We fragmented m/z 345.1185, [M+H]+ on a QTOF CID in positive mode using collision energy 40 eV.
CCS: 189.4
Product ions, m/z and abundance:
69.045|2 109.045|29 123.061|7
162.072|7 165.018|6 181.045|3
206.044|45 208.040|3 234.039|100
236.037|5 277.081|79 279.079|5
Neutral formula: C17H17FN4OS. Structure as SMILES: Cc1nc(Cc2ccc(F)cc2)sc1C(=O)NCCn1ccnc1.
